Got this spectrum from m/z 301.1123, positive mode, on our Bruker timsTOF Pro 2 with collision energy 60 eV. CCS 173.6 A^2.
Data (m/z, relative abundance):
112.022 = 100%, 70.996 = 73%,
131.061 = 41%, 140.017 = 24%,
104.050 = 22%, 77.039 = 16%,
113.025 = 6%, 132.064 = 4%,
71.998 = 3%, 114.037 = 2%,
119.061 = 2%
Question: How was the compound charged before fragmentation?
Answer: [M+H]+
Question: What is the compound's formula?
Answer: C15H16N4OS
Question: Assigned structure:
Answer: Cc1nc(C)c(C(=O)N(C)Cc2nc3ccccc3[nH]2)s1
